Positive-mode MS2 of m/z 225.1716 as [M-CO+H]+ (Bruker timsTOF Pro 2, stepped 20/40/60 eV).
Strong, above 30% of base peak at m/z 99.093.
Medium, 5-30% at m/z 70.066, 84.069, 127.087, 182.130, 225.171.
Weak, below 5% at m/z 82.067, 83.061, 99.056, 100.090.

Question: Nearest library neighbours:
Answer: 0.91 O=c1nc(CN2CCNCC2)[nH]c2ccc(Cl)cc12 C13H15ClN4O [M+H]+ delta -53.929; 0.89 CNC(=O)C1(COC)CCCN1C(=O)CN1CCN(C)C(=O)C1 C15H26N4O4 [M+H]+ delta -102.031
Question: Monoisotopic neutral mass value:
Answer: 252.1586
Question: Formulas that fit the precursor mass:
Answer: C9H21FN4O3 (-2.1 ppm), C12H20N4O2 (+2.4 ppm), C10H25N2O3P (-4.1 ppm), C7H21ClN8 (+5.8 ppm); 6 CHNOPSFCl formulas within 10 ppm
Question: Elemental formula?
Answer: C12H20N4O2
Question: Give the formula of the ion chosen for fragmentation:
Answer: C11H21N4O+
Question: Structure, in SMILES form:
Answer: CC1C(=O)NCCN1Cc1nnc(C(C)(C)C)o1
